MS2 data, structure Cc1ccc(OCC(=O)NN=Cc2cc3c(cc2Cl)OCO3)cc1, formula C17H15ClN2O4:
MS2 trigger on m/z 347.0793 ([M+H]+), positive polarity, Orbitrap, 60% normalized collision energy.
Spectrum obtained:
mass: [91.0539, 93.0696, 163.0502, 169.0051, 175.0503, 182.0003, 183.0082, 209.0003]
ab: [428, 303, 574, 425, 296, 493, 1000, 294]
